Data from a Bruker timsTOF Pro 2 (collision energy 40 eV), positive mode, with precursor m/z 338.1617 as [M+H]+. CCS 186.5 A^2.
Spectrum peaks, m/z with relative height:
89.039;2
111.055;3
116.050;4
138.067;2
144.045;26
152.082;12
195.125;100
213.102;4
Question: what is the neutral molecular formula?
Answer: C18H19N5O2
Question: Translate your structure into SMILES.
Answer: COc1cc(N2CCN(C(=O)c3cc4ccccc4[nH]3)CC2)ncn1
